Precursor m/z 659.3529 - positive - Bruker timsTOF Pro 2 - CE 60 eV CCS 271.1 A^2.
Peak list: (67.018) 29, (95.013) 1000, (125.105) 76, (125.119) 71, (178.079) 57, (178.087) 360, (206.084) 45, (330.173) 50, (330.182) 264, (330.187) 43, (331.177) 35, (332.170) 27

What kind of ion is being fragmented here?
[2M+H]+
Which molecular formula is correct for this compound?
C18H23N3O3
Resolved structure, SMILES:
O=C(c1ccoc1)N1CCC(c2nc(C3CCCCC3)no2)CC1
